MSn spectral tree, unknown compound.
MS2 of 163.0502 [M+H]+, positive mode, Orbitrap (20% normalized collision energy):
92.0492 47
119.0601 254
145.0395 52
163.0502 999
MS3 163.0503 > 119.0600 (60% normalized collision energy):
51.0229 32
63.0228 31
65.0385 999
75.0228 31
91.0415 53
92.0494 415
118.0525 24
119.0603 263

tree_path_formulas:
C8H7N2O2+ -(CO2)-> C7H7N2+
Predicted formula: C8H6N2O2. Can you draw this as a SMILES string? O=C(O)c1cccc2[nH]ncc12. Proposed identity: 1H-Indazole-4-carboxylic Acid.
